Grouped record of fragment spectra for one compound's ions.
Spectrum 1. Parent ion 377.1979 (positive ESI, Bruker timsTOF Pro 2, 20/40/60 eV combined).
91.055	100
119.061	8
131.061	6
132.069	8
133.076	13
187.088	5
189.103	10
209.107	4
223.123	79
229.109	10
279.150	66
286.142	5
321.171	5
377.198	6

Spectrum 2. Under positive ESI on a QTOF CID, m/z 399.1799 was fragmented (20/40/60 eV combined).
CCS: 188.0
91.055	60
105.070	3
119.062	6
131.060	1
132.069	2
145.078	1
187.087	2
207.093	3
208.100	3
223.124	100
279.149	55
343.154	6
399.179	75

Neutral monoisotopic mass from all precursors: 376.1906 from 377.1979 as [M+H]+, 376.1907 from 399.1799 as [M+Na]+.
From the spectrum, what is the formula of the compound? C22H24N4O2
Peak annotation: from the [M+H]+ precursor, 279.150 C18H19N2O+; 229.109 C12H13N4O+; 223.123 C15H15N2+; 189.103 C11H13N2O+; 91.055 C7H7+
Proposed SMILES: CCc1nc(CN2CC(C)C(=O)N(Cc3ccccc3)c3ccccc32)no1
